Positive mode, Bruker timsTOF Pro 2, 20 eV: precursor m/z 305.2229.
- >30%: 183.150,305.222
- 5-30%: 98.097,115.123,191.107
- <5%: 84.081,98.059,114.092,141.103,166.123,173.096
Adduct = [M+H]+
Formula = C18H28N2O2
Groups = amide, primary amine, benzene ring, piperidine
Smiles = C1(N)CCN(C(=O)CCCOc2ccc(C)c(C)c2)C(C)C1
